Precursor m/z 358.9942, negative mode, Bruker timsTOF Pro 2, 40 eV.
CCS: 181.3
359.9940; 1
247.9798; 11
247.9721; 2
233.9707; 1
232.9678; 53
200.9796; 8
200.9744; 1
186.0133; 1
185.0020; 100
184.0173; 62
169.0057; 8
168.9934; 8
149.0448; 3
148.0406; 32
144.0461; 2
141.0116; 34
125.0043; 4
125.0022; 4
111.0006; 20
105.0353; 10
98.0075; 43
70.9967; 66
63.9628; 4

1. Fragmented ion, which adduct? [M-H]-
2. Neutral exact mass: 360.0005
3. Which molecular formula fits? C13H13ClN2O4S2
4. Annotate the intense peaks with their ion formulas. 232.9678 C8H6ClO4S-, 141.0116 C7H6ClO-, 98.0075 C4H4NS-
5. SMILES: COC(=O)c1ccc(S(=O)(=O)NCCc2cscn2)cc1Cl
